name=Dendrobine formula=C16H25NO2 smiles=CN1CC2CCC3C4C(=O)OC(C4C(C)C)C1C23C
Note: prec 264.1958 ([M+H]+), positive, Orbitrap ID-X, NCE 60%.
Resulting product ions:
44.0492/0.28 = C2H6N+ | 70.0646/0.16 = C4H8N+ | 81.0695/0.04 = C6H9+ | 84.0803/0.04 | 91.0537/0.03 = C7H7+ | 93.0694/0.04 = C7H9+ | 95.0850/0.05 = C7H11+ | 105.0694/0.09 = C8H9+ | 107.0850/0.05 = C8H11+ | 108.0803/0.05 = C7H10N+ | 119.0850/0.06 = C9H11+ | 121.1006/0.03 = C9H13+ | 122.0960/0.04 = C8H12N+ | 133.1007/0.06 = C10H13+ | 145.1005/0.06 = C11H13+ | 147.1163/0.04 = C11H15+ | 176.1431/0.05 = C12H18N+ | 218.1903/0.10 = C15H24N+ | 236.2012/0.03 | 264.1957/1.00 = C16H26NO2+
